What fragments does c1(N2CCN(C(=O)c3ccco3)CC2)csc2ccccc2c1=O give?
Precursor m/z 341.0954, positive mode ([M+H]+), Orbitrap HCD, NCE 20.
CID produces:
138.0544:8
165.0653:2
341.0952:100
